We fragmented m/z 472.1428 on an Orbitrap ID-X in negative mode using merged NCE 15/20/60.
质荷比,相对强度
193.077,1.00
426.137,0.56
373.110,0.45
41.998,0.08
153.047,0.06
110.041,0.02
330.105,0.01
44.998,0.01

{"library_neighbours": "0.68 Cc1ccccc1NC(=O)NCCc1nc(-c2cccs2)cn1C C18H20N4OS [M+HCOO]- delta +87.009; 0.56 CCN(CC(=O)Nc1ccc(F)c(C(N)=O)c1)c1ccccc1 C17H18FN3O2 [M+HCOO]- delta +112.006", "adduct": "[M+HCOO]-", "formula": "C24H18FN5O2", "fragments": "426.137 C24H17FN5O2-, 373.110 C21H14FN4O2-, 193.077 C13H9N2-, 153.047 C7H6FN2O-, 41.998 CNO-", "smiles": "c1(F)ccc(NC(=O)c2cn(CCC#N)nc2-c2cccc3ccccc23)cc1C(N)=O"}
